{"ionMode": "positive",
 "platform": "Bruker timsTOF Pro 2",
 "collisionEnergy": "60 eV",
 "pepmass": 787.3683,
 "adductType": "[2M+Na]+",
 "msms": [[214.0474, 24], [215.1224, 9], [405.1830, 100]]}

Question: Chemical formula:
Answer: C22H26N2O4
Question: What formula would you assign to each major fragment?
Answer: 214.0474 C10H9NNaO3+
Question: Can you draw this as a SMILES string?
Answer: C1CCC(CO)(c2ccccc2)CN1C(=O)c1cc(NC(=O)CC)ccc1O
Question: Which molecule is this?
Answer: N-{4-hydroxy-3-[3-(hydroxymethyl)-3-phenylpiperidine-1-carbonyl]phenyl}propanamide
